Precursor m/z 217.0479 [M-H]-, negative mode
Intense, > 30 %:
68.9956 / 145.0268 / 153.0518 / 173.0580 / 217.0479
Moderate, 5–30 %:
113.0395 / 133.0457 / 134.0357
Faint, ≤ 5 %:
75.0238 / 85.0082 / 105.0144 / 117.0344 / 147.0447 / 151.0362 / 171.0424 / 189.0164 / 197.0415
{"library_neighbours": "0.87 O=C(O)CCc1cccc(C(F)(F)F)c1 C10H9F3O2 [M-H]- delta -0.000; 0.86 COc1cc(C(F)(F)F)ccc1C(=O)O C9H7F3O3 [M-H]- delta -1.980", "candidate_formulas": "C10H9F3O2 (-1.3 ppm), C8H14N2OS2 (+1.9 ppm), C5H10ClF3N4 (+2.6 ppm), C13H8F2O (+3.9 ppm); 5 CHNOPSFCl formulas within 5 ppm", "formula": "C10H9F3O2", "fragments": "173.0580 C9H8F3-; 153.0518 C9H7F2-; 145.0268 C7H4F3-; 133.0457 C9H6F-; 113.0395 C9H5-; 68.9956 CF3-", "smiles": "O=C(O)CCc1ccc(C(F)(F)F)cc1", "instrument": "Orbitrap ID-X, MSn scans merged into one pseudo-MS2", "collision_energy": "merged NCE 20/30/40/60"}
